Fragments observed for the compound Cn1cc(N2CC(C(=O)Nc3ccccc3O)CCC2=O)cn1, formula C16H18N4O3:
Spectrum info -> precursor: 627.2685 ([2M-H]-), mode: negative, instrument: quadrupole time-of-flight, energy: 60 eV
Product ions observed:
108.0450	100	C6H6NO-
134.0246	4	C7H4NO2-
172.0765	18	C11H10NO-
178.0988	4	C9H12N3O-
190.0872	40	C11H12NO2-
204.0776	3	C10H10N3O2-
216.0660	3	C12H10NO3-
313.1300	28	C16H17N4O3-
